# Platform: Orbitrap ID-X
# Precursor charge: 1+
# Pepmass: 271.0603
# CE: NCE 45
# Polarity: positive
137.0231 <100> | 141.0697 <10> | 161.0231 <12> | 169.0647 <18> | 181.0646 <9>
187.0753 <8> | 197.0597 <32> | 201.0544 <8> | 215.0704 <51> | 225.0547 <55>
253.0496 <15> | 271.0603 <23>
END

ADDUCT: [M+H]+
FORMULA: C15H10O5
PRECURSOR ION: C15H11O5+
FRAGMENTS: 253.0496 C15H9O4+; 225.0547 C14H9O3+; 215.0704 C13H11O3+; 197.0597 C13H9O2+; 181.0646 C13H9O+; 161.0231 C9H5O3+; 137.0231 C7H5O3+
NEUTRAL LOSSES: H2O (water) to 253.0496
NP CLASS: Shikimates and Phenylpropanoids > Flavonoids
SMILES: c1(O)ccc(C=C2Oc3cc(O)ccc3C2=O)cc1O
NAME: Sulfuretin
REPORTED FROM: Toxicodendron vernicifluum, Dalbergia odorifera and 8 more
